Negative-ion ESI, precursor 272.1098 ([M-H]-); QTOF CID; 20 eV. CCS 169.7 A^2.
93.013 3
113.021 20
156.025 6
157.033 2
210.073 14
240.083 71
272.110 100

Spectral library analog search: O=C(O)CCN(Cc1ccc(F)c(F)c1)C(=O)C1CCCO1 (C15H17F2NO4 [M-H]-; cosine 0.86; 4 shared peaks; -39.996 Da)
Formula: C13H17F2NO3
Count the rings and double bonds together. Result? 5
What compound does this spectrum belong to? 3,4-difluoro-N-(4-hydroxy-1-methoxy-2-methylbutan-2-yl)benzamide
Identify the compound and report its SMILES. COCC(C)(CCO)NC(=O)c1ccc(F)c(F)c1
